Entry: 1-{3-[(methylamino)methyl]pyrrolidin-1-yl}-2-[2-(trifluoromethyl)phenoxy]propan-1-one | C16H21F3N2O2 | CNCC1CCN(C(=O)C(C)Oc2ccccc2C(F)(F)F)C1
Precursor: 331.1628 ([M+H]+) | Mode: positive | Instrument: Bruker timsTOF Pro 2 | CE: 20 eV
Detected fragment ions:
220.114 | 14
248.109 | 33 C14H15FNO2+
271.145 | 35 C16H19N2O2+
291.151 | 65 C16H20FN2O2+
311.157 | 46 C16H21F2N2O2+
331.164 | 100 C16H22F3N2O2+
CCS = 165.8
